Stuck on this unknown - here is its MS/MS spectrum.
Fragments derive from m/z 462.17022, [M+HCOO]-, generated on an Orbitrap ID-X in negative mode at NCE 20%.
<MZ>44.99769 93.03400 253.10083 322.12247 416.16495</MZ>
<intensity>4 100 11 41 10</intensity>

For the [M+HCOO]- case the neutral comes to 462.17022 - 44.9982 = 417.1720 Da.
A 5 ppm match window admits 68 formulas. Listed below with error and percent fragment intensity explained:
C24H24ClN5 0.0 ppm, 100%
C13H23N9O7 -0.1 ppm, 100%
C16H25ClF5N5 +0.4 ppm, 100%
C21H27N3O4S -0.5 ppm, 100%
C15H26F3N3O7 -0.6 ppm, 100%
While C21H27N3O4S and C24H24ClN5 explain an equal share of the peaks, the assignment goes to C21H27N3O4S (-0.5 ppm, RDBE 10).
Working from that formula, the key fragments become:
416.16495 C21H26N3O4S-, loss of formic acid from the adduct (CH2O2)
322.12247 C15H20N3O3S-, loss of C7H8O3
253.10083 C12H17N2O2S-, loss of C10H11NO4
93.03400 C6H5O-, loss of C16H23N3O5S
Possible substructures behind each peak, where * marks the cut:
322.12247 *CCNC(=O)Nc1ccc2c(c1)CN(S(=O)(=O)CCC)CC2
253.10083 *Nc1ccc2c(c1)CN(S(=O)(=O)CCC)CC2
93.03400 *Oc1ccccc1
ID: CCCS(=O)(=O)N1CCc2ccc(NC(=O)NCCOc3ccccc3)cc2C1  FORMULA: C21H27N3O4S
